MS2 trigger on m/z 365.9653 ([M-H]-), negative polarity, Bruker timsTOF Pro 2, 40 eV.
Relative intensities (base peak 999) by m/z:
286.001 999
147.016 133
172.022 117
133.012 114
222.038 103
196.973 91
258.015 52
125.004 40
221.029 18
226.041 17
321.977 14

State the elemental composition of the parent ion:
C15H9ClNO4S2-
Fragment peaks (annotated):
286.001 C14H8NO2S2-; 196.973 C8H5O2S2-; 133.012 C8H5S-
Write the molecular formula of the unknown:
C15H10ClNO4S2
From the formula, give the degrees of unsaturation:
11
What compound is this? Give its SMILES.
c1(NS(=O)(=O)c2csc3ccccc23)ccc(C(=O)O)c(Cl)c1
Name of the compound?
4-(1-benzothiophene-3-sulfonamido)-2-chlorobenzoic acid
